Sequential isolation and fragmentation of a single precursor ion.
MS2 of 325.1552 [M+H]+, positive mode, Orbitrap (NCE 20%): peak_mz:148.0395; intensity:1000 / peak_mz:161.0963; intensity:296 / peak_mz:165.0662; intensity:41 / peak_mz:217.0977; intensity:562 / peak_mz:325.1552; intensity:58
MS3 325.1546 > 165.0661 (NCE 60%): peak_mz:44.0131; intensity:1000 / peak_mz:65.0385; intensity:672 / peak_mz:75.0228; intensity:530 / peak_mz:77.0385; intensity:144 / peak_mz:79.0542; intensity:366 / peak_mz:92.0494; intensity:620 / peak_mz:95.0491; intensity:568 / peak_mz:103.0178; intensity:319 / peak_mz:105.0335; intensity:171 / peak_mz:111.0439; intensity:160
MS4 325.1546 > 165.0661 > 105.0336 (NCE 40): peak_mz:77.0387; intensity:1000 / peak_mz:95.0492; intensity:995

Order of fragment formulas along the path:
C19H21N2O3+ -(C11H12O)-> C8H9N2O2+ -(CH4N2O)-> C7H5O+
FORMULA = C19H20N2O3
SMILES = COc1ccccc1C1CCCN1C(=O)c1cccc(C(N)=O)c1
